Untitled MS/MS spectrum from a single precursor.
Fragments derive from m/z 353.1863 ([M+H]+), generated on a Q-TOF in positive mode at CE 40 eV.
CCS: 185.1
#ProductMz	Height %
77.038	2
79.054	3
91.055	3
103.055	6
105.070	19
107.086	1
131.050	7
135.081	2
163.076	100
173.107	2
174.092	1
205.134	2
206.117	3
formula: C21H24N2O3
smiles: O=C(c1cc(C)c(OC)c(C)c1)N1CCNC(=O)CC1c1ccccc1
